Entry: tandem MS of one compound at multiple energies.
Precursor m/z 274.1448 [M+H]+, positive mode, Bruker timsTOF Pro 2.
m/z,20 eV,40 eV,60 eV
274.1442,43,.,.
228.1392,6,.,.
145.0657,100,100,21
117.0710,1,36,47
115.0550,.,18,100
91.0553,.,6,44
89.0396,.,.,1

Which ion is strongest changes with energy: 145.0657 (C10H9O+) at the low end, 115.0550 (C9H7+) at the high end.
Fragment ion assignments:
145.0657 C10H9O+; 117.0710 C9H9+; 115.0550 C9H7+; 91.0553 C7H7+
Which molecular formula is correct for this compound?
C16H19NO3
Which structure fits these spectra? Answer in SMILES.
C1Cc2ccc(C(=O)N3CCC(C)(C(=O)O)C3)cc2C1
Name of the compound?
1-(2,3-dihydro-1H-indene-5-carbonyl)-3-methylpyrrolidine-3-carboxylic acid
